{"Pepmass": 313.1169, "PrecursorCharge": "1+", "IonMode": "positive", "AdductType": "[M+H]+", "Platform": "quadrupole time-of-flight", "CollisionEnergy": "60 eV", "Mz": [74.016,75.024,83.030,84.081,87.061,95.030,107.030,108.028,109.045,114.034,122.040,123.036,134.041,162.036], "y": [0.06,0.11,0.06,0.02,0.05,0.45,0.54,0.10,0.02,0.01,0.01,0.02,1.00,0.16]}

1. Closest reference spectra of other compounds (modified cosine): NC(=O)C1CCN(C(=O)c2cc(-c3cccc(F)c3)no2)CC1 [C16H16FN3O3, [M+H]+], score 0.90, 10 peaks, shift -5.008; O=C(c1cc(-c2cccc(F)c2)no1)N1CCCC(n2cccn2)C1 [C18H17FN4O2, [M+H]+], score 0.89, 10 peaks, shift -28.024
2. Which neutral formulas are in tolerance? C15H15F3N2O2 (+3.4 ppm), C12H22ClFN2O2S (+6.9 ppm), C15H21O5P (-9.7 ppm); 53 CHNOPSFCl formulas within 10 ppm
3. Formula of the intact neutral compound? C15H15F3N2O2
4. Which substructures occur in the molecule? amide, benzene ring, aryl fluoride
5. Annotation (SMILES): CC(F)(F)C(C)(C)NC(=O)c1cc(-c2ccc(F)cc2)no1
